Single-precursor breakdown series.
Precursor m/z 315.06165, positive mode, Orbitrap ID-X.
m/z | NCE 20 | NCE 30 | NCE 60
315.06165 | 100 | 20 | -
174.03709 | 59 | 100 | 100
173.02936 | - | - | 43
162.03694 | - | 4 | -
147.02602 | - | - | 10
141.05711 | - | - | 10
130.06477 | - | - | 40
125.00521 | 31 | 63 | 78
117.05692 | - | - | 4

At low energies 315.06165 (C16H15N2OS2+) dominates the spectrum; 174.03709 (C10H8NS+) does so at high energies.
Precursor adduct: [M+H]+
Determine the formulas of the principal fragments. 174.03709 C10H8NS+; 173.02936 C10H7NS+; 125.00521 C6H5OS+
Which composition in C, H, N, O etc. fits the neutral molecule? C16H14N2OS2
Inferred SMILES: Cc1ccc(C(=O)NCc2cccnc2-c2ccsc2)s1
